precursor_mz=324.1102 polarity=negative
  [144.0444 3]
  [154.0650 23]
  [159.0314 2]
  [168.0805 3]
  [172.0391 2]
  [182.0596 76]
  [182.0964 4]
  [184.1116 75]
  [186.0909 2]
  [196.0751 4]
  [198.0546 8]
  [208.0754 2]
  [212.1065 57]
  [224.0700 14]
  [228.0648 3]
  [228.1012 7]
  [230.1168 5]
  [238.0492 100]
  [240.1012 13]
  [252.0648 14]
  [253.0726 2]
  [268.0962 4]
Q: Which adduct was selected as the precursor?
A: [M-H]-
Q: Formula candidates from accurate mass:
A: C16H15N5O3 (0.0 ppm), C15H23Cl2F2N (-0.3 ppm), C14H17F2N5S (+0.6 ppm), C10H20ClF4N3O2 (-1.7 ppm), C13H16FN5O4 (-3.6 ppm); 22 CHNOPSFCl formulas within 5 ppm
Q: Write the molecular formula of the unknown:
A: C16H15N5O3
Q: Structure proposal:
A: CC1n2c(=O)c(C(=O)c3nn[nH]n3)c(O)c3cccc(c32)C1(C)C
Q: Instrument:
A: Orbitrap ID-X
Q: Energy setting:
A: NCE 60
